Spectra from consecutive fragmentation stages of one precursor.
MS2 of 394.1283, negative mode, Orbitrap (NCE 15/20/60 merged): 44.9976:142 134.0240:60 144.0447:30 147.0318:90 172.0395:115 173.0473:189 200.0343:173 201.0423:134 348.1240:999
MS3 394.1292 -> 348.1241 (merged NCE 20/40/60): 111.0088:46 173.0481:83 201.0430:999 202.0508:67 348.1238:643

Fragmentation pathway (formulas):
C22H20NO6- -(CH2O2)-> C21H18NO4-
Adduct	[M+HCOO]-
Formula	C21H19NO4
Smiles	c1ccc(C(=O)Nc2cccc(OC(C)C(=O)c3ccc(C)cc3)c2)o1
